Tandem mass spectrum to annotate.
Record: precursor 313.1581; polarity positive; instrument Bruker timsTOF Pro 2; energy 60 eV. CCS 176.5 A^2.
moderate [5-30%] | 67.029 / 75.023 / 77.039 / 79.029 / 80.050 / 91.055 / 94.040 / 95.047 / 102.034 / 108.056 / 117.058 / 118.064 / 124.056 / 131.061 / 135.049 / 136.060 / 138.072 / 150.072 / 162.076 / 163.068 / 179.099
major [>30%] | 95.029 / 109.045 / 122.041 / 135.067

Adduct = [M+H]+
Neutral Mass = 312.1499
Precursor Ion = C16H18FN6+
Fragments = 162.076 C7H8N5+; 138.072 C8H9FN+; 135.067 C6H7N4+; 124.056 C7H7FN+; 122.041 C7H5FN+; 109.045 C7H6F+; 95.029 C6H4F+; 77.039 C6H5+
Diagnostic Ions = 109.045 = fluorobenzyl, 77.039 = phenyl
Formula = C16H17FN6
Rdbe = 11
Groups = aniline nitrogen, benzene ring, piperazine, aryl fluoride
Smiles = C1CN(c2ccccc2F)CCN1c1ccc2nnc(C)n2n1
